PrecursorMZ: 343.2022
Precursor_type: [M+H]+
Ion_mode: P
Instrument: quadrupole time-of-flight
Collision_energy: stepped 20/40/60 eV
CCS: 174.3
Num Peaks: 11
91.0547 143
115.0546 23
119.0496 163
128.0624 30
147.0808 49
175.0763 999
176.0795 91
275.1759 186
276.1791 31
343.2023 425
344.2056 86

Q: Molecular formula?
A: C20H26N2O3
Q: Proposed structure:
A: c1(C(=O)N2CCCN(C(=O)C3CC3)CC2)cccc(C2CCOC2)c1
Q: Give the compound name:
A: 1-cyclopropanecarbonyl-4-[3-(oxolan-3-yl)benzoyl]-1,4-diazepane
